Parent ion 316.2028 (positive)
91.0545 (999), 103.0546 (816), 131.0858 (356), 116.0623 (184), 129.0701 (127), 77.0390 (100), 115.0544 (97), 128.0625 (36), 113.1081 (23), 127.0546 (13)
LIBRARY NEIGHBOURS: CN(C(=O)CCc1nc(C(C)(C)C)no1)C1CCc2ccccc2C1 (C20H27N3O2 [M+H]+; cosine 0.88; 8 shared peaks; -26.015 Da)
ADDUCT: [M+H]+
FORMULA: C18H25N3O2
FRAGMENTS: 131.0858 C10H11+, 103.0546 C8H7+, 91.0545 C7H7+
GROUPS: amide; tertiary amine; benzene ring
SMILES: NC(=O)CN1CCCN(C(=O)C2(c3ccccc3)CCC2)CC1
INSTRUMENT: Bruker timsTOF Pro 2
COLLISION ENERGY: 60 eV
CCS: 172.5
